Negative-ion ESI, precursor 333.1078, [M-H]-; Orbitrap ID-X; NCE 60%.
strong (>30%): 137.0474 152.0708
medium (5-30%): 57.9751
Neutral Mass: 334.1151
Formula: C17H19FN2O2S
Precursor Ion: C17H18FN2O2S-
Fragments: 57.9751 CNS-
Rdbe: 9
Smiles: c1(CCNC(=S)Nc2cc(OC)cc(OC)c2)ccc(F)cc1
